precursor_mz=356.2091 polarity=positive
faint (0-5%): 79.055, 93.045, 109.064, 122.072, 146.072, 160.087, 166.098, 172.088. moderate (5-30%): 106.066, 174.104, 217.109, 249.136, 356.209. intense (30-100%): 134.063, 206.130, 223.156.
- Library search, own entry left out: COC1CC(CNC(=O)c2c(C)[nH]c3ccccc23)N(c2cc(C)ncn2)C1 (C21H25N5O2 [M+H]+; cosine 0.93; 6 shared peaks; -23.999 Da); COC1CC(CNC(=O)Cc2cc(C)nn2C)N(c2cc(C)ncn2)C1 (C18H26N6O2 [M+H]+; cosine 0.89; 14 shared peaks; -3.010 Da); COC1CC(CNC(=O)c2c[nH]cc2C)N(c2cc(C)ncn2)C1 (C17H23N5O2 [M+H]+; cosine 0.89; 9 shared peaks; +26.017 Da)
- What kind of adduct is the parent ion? [M+H]+
- Formula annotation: C19H25N5O2
- Give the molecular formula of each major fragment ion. 249.136 C12H17N4O2+, 223.156 C11H19N4O+, 206.130 C11H16N3O+, 174.104 C10H12N3+, 134.063 C8H8NO+
- Assigned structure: C(NC(=O)Cc1ccncc1C)C1CC(OC)CN1c1cc(C)ncn1
- Instrument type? Bruker timsTOF Pro 2
- Energy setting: stepped 20/40/60 eV
- CCS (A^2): 188.0
